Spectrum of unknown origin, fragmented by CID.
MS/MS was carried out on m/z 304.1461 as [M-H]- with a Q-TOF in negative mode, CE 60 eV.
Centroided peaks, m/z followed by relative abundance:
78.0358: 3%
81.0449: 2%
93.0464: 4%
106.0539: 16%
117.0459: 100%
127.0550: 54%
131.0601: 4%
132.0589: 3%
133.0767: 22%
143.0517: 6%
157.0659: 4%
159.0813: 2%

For [M-H]- the neutral molecule weighs 304.1461 + 1.0073 = 305.1534.
23 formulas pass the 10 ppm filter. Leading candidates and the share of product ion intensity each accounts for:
C19H19N3O +1.8 ppm, 100%
C16H20FN3O2 -1.9 ppm, 100%
C9H17F2N9O +3.2 ppm, 100%
C9H20FN9S -4.1 ppm, 100%
C16H23N3OS -9.2 ppm, 100%
Coverage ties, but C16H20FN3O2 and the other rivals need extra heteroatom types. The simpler C19H19N3O is right (+1.8 ppm; RDBE 12).
Interpretation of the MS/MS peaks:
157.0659 C11H9O-, loss of C8H9N3
133.0767 C8H9N2-, loss of C11H9NO
127.0550 C10H7-, loss of C9H11N3O
117.0459 C7H5N2-, loss of C12H13NO
106.0539 C6H6N2-, loss of C13H12NO
Product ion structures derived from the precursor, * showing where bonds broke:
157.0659 *C(=O)c1cccc2ccccc12
133.0767 *CCCCC(*)c1ncc[nH]1
127.0550 *c1cccc2ccccc12
106.0539 *CCC(*)c1ncc[nH]1
Final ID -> O=C(c1cccc2ccccc12)N1CCCCC1c1ncc[nH]1 | C19H19N3O
